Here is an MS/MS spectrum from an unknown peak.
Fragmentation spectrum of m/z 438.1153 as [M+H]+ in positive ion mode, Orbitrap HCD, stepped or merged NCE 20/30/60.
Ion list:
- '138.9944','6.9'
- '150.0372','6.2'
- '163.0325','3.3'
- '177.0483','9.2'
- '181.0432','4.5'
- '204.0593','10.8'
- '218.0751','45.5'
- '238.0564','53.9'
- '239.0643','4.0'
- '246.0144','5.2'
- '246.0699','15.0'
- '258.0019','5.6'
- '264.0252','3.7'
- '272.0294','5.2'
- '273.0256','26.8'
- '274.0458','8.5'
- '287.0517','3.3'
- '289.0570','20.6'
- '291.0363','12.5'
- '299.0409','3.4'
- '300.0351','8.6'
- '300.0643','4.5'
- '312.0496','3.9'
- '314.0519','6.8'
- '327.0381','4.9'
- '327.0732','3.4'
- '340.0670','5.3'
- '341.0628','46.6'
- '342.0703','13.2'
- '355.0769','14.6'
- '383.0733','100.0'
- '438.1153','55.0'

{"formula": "C22H20ClN5OS", "rdbe": "15", "groups": "amide; benzene ring; thiophene; aryl chloride; alkyne", "smiles": "c1(Cl)ccc(C2=NC(CC(=O)NCC#C)c3nnc(C)n3-c3sc(C)c(C)c32)cc1", "name": "(+)-JQ1 PA"}
